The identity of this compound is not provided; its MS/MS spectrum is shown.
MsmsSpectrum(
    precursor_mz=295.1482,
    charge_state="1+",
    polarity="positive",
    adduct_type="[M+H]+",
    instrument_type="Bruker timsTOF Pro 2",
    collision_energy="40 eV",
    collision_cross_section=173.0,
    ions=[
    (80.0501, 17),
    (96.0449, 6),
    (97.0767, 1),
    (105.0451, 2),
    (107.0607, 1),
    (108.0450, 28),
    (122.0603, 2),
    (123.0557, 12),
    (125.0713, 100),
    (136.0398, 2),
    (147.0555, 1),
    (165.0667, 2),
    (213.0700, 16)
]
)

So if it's [M+H]+, the molecule itself is 295.1482 - 1.0073 = 294.1409 Da.
Within 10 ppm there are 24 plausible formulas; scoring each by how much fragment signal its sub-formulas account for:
C8H22N8S2 +0.1 ppm, 97%
C13H16F2N6 +1.6 ppm, 98%
C15H22N2O2S +2.5 ppm, 100%
C10H23ClN6S +5.4 ppm, 98%
C8H19FN8OS +7.7 ppm, 99%
The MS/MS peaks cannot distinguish C15H22N2O2S from C8H19FN8OS. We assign C15H22N2O2S (+2.5 ppm error, RDBE 6).
Major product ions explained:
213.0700 C9H13N2O2S+, loss of C6H10
125.0713 C6H9N2O+, loss of C9H14OS
123.0557 C6H7N2O+, loss of C9H16OS
108.0450 C6H6NO+, loss of C9H17NOS
80.0501 C5H6N+, loss of C10H17NO2S
Annotated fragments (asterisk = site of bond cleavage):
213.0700 *Oc1cc(CNC(=O)CSC)ccn1
125.0713 *NCc1ccnc(O*)c1
123.0557 *NCc1ccnc(O*)c1
108.0450 *Cc1ccnc(O*)c1
Conclusion: N-{[2-(cyclohexyloxy)pyridin-4-yl]methyl}-2-(methylsulfanyl)acetamide, C15H22N2O2S, CSCC(=O)NCc1ccnc(OC2CCCCC2)c1.
